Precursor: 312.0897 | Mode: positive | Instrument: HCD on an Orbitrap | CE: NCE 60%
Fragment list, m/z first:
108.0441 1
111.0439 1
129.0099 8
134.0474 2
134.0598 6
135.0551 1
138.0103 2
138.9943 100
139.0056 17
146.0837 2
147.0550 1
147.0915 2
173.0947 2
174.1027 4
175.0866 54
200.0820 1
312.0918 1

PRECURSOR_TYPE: [M+H]+
Neutral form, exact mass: 311.0825
Formula, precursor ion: C17H15ClN3O+
Q: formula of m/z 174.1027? C10H12N3+
m/z 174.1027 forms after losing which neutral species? C7H3ClO
Give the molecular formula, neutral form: C17H14ClN3O
Output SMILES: Cc1nc2ccc(NC(=O)c3ccc(Cl)cc3)cc2nc1C
